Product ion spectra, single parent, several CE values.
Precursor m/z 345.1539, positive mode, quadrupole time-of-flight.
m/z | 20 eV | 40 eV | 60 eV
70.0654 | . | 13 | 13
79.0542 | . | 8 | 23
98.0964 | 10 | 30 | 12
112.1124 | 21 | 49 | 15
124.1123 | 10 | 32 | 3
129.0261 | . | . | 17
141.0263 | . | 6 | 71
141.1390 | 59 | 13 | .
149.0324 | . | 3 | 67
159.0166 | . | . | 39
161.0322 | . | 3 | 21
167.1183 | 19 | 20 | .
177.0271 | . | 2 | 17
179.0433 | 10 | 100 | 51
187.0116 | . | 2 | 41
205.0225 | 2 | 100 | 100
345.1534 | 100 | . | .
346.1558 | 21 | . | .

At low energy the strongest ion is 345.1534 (C15H20F3N4O2+), but at high energy 205.0225 (C7H4F3N2O2+) outgrows it.
Precursor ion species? [M+H]+. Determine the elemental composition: C15H19F3N4O2. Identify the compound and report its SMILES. C1CN(C)CCC12CCN2C(=O)Nc1cc(C(F)(F)F)c[nH]c1=O.
